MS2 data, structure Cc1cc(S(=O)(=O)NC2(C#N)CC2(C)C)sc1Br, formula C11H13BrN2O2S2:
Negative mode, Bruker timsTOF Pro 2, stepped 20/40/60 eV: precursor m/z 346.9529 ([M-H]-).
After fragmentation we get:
78.919 24 Br-
174.922 100 C5H4BrS-
238.885 65 C5H4BrO2S2-
319.942 6 C10H11BrNO2S2-
346.953 44 C11H12BrN2O2S2-
CCS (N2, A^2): 165.8
